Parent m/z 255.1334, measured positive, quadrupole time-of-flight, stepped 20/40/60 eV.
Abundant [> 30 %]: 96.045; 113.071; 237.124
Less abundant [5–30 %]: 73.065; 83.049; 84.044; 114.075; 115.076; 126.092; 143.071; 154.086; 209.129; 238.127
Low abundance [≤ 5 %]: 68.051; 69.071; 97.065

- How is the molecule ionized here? [M+H]+
- Neutral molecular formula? C12H18N2O4
- Neutral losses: H2O (water) to 237.124
- 2D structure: Cc1conc1CNC(=O)CC(C)(C)CC(=O)O
